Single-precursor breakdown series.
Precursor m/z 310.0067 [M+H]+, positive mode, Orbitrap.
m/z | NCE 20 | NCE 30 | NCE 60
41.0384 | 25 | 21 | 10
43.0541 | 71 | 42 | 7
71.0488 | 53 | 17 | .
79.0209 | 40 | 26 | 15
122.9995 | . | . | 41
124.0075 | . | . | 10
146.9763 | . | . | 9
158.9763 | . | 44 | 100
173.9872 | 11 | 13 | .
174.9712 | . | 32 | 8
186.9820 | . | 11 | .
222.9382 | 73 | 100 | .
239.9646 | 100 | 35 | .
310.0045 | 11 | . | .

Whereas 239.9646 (C7H8Cl2NO2S+) is the most intense fragment under gentle conditions, 158.9763 (C7H5Cl2+) prevails under harsh ones.
- Can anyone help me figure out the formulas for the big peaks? 239.9646 C7H8Cl2NO2S+; 222.9382 C7H5Cl2O2S+; 158.9763 C7H5Cl2+; 124.0075 C7H5Cl+; 122.9995 C7H4Cl+; 71.0488 C4H7O+; 43.0541 C3H7+; 41.0384 C3H5+
- Formula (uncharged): C11H13Cl2NO3S
- Give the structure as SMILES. Cc1ccc(Cl)c(S(=O)(=O)NC(=O)C(C)C)c1Cl
